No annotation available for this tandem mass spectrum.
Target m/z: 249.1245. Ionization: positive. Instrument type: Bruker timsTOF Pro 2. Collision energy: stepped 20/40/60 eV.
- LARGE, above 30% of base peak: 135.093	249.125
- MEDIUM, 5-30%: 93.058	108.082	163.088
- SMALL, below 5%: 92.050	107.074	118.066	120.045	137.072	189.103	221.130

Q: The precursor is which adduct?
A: [M+H]+
Q: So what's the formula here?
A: C13H16N2O3
Q: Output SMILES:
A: Cc1cc(C(=O)NC2CC(CC(=O)O)C2)ccn1
Q: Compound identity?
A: 2-[3-(2-methylpyridine-4-amido)cyclobutyl]acetic acid
